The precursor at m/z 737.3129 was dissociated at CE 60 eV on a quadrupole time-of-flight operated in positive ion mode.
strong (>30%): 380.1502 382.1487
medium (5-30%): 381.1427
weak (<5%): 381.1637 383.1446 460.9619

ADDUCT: [2M+Na]+
NEUTRAL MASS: 357.1608
FORMULA: C20H24ClN3O
PRECURSOR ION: C40H48Cl2N6NaO2+
FRAGMENTS: 380.1502 C20H24ClN3NaO+
